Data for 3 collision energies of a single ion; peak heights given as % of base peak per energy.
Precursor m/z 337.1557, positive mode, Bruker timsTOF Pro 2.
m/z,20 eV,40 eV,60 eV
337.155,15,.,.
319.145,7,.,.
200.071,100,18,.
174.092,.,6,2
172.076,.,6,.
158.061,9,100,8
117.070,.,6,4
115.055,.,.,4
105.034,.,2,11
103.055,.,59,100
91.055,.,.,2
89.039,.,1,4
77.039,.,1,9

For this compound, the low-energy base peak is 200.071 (C12H10NO2+) and the high-energy base peak is 103.055 (C8H7+).
{"adduct": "[M+H]+", "formula": "C20H20N2O3", "smiles": "c1ccc(-c2cnc(CCC(=O)Nc3ccc(COC)cc3)o2)cc1", "name": "N-[4-(methoxymethyl)phenyl]-3-(5-phenyl-1,3-oxazol-2-yl)propanamide"}
